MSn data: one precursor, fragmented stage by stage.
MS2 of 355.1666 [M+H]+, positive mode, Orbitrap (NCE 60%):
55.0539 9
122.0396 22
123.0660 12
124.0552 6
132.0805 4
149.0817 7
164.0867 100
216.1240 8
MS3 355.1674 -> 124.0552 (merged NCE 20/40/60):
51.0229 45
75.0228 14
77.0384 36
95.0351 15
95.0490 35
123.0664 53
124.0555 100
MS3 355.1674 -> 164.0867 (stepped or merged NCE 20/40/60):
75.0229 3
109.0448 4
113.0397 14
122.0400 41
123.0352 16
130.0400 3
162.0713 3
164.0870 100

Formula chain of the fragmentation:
C18H20FN6O+ -(C11H13N5O)-> C7H7FN+
C18H20FN6O+ -(C8H9N5O)-> C10H11FN+
Formula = C18H19FN6O
Smiles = CCc1cc(NC2CCCN(c3ccccc3F)C2=O)n2ncnc2n1
